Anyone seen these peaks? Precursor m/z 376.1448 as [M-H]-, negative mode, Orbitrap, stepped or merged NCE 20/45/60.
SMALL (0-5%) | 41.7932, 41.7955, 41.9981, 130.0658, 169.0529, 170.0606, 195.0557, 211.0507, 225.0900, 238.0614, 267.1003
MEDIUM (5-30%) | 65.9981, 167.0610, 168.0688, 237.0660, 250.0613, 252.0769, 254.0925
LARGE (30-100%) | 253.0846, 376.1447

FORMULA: C22H20FN3O2
SMILES: Cc1[nH]c2ccccc2c1C1=C(NCCc2ccc(F)cc2)C(=O)N(C)C1=O
NAME: IM-12
